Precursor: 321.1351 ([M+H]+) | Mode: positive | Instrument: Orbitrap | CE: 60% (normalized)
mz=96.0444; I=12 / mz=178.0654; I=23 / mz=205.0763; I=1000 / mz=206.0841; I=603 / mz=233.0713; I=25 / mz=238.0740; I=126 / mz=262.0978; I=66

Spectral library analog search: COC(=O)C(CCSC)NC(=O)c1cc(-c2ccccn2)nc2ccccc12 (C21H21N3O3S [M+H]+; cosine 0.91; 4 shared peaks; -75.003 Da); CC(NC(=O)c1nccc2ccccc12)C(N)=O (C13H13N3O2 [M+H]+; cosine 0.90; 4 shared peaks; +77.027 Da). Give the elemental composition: C18H16N4O2. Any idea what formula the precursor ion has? C18H17N4O2+. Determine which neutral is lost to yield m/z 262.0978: C2H5NO. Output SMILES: CNC(=O)CNC(=O)c1cc(-c2ccccn2)nc2ccccc12.
